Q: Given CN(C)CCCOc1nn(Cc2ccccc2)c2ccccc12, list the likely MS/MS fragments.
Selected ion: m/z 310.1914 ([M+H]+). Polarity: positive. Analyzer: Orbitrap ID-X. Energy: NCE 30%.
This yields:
86.096	100	C5H12N+
58.065	11	C3H8N+
265.133	3	C17H17N2O+
